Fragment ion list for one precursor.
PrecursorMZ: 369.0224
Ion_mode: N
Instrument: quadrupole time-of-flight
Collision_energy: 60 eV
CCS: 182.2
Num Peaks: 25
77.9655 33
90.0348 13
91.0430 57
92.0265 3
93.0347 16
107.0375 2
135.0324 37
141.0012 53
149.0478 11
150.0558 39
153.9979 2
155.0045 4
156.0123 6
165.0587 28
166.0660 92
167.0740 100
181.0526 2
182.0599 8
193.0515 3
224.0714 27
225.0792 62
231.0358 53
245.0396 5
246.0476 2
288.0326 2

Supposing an [M-H]- ion, M works out to 369.0224 + 1.0073 = 370.0297 Da.
Mass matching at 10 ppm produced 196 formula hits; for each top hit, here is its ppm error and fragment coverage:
C14H14N2O6S2 +0.9 ppm, 100%
C13H12FN4O4PS -1.1 ppm, 100%
C17H11ClN4O2S +1.5 ppm, 100%
C14H12ClFN4O3S -1.6 ppm, 100%
C16H11N4O3PS +2.0 ppm, 100%
Tied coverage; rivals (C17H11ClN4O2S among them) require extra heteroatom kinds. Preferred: C14H14N2O6S2, +0.9 ppm, RDBE 9.
Which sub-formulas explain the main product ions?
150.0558 C8H8NO2-, loss of C6H5NO4S2
141.0012 C6H5O2S-, loss of C8H8N2O4S
93.0347 C6H5O-, loss of C8H8N2O5S2
91.0430 C6H5N-, loss of C8H8NO6S2
77.9655 NO2S-, loss of C14H13NO4S
Putative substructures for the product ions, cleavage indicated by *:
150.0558 *Nc1cccc(C(=O)OC)c1
91.0430 *Nc1cccc(*)c1
77.9655 *S(N)(=O)=O
Assigned: methyl 3-(4-sulfamoylbenzenesulfonamido)benzoate / C14H14N2O6S2 / COC(=O)c1cccc(NS(=O)(=O)c2ccc(S(N)(=O)=O)cc2)c1
